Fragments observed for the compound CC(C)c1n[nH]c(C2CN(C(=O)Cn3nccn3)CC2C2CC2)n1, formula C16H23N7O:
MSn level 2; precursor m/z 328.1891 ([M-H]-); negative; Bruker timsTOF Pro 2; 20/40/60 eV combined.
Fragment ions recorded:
(160.087 57),(174.103 26),(176.119 244),(203.131 23),(219.161 999),(283.119 122),(328.188 537)
CCS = 197.2
